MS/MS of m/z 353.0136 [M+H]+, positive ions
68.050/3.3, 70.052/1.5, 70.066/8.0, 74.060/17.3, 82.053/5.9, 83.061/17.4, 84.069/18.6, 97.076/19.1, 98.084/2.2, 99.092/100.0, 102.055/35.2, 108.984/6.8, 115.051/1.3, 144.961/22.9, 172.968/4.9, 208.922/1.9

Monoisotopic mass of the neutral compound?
352.0051
Formula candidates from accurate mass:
C10H13ClN4O4S2 (-1.0 ppm), C12H14Cl2N2O4S (+3.4 ppm), C9H14F2O8S2 (-9.9 ppm); 149 CHNOPSFCl formulas within 10 ppm
Which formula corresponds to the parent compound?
C12H14Cl2N2O4S
Annotated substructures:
carboxylic acid; tertiary amine; sulfonamide; benzene ring; piperazine; aryl chloride
Structure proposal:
O=C(O)CN1CCN(S(=O)(=O)c2ccc(Cl)c(Cl)c2)CC1
MS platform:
Bruker timsTOF Pro 2
CE:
60 eV
CCS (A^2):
178.9
